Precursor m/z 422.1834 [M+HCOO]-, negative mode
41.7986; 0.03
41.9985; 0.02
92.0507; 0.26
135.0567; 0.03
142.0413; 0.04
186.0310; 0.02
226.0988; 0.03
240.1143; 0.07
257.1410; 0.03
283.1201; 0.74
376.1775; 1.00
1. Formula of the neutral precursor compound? C21H23N5O2
2. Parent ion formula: C22H24N5O4-
3. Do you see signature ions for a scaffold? 41.9985 = cyanate
4. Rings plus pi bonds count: 13
5. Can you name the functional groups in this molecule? amide; benzene ring; piperidine; imidazole
6. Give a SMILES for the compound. O=C(c1ccc2nc[nH]c2c1)N1CCC(Cn2nc3c(cc2=O)CCC3)CC1
7. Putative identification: 2-{[1-(1H-1,3-benzodiazole-5-carbonyl)piperidin-4-yl]methyl}-2H,3H,5H,6H,7H-cyclopenta[c]pyridazin-3-one
8. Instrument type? Orbitrap ID-X
9. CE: stepped or merged NCE 15/20/60
